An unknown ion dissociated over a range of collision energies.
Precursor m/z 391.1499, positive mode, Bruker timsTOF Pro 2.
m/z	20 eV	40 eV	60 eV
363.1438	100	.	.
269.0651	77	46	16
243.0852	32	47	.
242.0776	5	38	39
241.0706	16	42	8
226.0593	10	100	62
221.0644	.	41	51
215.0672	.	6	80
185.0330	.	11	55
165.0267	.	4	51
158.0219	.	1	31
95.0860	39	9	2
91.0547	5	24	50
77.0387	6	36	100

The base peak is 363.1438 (C18H18F3N4O+) when the collision energy is low and 77.0387 (C6H5+) when it is high.
{"adduct": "[M+H]+", "formula": "C18H17F3N6O", "smiles": "C#CCCC1(CCC(=O)Nc2cc(-c3n[nH]c(C)n3)cc(C(F)(F)F)c2)N=N1"}
